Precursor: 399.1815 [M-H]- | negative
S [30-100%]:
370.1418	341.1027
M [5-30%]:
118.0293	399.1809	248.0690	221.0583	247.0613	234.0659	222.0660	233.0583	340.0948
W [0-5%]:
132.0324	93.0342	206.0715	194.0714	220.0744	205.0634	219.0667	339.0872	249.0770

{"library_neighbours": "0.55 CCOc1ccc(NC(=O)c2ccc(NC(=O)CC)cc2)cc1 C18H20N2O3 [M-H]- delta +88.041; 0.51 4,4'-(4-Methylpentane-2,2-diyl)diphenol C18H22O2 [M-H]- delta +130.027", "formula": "C24H24N4O2", "precursor_ion": "C24H23N4O2-", "fragments": "370.1418 C22H18N4O2-, 341.1027 C20H13N4O2-, 340.0948 C20H12N4O2-, 248.0690 C14H8N4O-, 247.0613 C14H7N4O-, 234.0659 C14H8N3O-, 233.0583 C14H7N3O-, 118.0293 C7H4NO-", "groups": "aniline nitrogen, benzene ring", "smiles": "c1cc(Nc2nc3ccccc3nc2Nc2ccc(OCC)cc2)ccc1OCC", "instrument": "Orbitrap ID-X, MSn scans merged into one pseudo-MS2", "collision_energy": "NCE 20/30/40/60 merged"}
